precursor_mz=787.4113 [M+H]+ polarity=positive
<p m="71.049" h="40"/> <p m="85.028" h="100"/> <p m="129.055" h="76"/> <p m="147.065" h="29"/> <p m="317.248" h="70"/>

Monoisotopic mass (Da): 786.4038. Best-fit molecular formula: C39H62O16. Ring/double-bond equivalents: 9. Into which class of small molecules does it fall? Lipids and lipid-like molecules > Steroids and steroid derivatives > Steroidal glycosides. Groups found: ketone; alcohol; glycoside; steroid-type tetracycle. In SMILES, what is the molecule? CC(=O)C1=CCC2C3CCC4CC(OC5OC(CO)C(OC6OC(C)C(O)C(O)C6O)C(O)C5OC5OC(CO)C(O)C(O)C5O)CCC4(C)C3CCC12C. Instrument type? Orbitrap ID-X. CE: NCE 30.
